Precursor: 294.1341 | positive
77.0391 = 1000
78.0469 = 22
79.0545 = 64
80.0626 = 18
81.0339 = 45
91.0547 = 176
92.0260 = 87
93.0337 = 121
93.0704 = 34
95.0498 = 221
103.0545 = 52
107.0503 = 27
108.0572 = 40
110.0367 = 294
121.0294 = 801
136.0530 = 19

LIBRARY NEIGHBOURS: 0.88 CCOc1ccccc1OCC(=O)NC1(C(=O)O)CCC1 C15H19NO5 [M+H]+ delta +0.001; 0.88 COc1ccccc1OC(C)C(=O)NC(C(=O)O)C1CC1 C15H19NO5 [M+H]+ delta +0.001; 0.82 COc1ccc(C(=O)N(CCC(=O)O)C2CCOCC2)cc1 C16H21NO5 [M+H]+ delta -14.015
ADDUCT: [M+H]+
FORMULA: C15H19NO5
GROUPS: carboxylic acid, amide, benzene ring
NAME: 2-[N-cyclopropyl-2-(2-ethoxyphenoxy)acetamido]acetic acid
SMILES: CCOc1ccccc1OCC(=O)N(CC(=O)O)C1CC1
INSTRUMENT: Bruker timsTOF Pro 2
COLLISION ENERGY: 60 eV
CCS: 165.4
